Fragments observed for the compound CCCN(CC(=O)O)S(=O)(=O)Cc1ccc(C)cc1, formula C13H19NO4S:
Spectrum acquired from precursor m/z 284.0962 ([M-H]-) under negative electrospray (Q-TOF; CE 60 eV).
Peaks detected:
strong (>30%): 63.963 116.072
medium (5-30%): 79.957
